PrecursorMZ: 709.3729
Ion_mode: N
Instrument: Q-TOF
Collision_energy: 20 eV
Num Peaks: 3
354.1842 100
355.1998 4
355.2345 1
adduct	[2M-H]-
formula	C20H25N3O3
fragments	354.1842 C20H24N3O3-
